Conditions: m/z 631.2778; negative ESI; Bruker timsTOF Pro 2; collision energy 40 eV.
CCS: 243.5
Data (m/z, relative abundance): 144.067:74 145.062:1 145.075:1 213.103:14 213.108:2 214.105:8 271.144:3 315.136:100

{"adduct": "[2M-H]-", "neutral_mass": "316.1423", "formula": "C17H20N2O4", "name": "2-{4-[3-(1H-indol-5-yl)propanoyl]morpholin-3-yl}acetic acid", "smiles": "O=C(O)CC1COCCN1C(=O)CCc1ccc2[nH]ccc2c1"}
